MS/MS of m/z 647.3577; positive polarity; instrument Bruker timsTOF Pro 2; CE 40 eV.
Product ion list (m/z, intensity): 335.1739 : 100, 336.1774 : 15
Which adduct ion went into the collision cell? [2M+Na]+. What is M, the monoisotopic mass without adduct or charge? 312.1838. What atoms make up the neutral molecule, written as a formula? C19H24N2O2. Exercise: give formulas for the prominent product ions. 335.1739 C19H24N2NaO2+.
